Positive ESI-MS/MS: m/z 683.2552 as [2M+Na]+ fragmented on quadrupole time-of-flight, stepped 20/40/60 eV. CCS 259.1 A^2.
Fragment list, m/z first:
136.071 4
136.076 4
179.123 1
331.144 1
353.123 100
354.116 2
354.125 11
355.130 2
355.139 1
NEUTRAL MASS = 330.1328
FORMULA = C16H18N4O4
SMILES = O=C(O)CN(C(=O)c1ccc(-n2cncn2)cc1)C1CCOCC1
